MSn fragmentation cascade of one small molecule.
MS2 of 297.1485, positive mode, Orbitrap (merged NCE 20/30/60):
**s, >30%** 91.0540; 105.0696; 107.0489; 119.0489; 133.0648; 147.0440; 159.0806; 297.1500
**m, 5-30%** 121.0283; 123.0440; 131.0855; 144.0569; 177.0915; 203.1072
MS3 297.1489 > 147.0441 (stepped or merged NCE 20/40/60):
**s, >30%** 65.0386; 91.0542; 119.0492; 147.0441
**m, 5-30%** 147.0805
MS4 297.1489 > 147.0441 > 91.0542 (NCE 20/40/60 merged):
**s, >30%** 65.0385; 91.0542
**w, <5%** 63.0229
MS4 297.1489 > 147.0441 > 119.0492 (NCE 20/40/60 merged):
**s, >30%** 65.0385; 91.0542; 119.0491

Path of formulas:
C19H21O3+ -(C10H14O)-> C9H7O2+ -(C2O2)-> C7H7+
C19H21O3+ -(C10H14O)-> C9H7O2+ -(CO)-> C8H7O+
Question: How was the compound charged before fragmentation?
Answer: [M+H]+
Question: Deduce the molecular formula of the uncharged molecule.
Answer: C19H20O3
Question: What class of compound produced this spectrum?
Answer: Diarylheptanoids / Linear diarylheptanoids
Question: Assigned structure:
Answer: O=C(C=Cc1ccc(O)cc1)CCCCc1ccc(O)cc1
Question: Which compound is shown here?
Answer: 1,7-Bis(4-hydroxyphenyl)hept-1-en-3-one
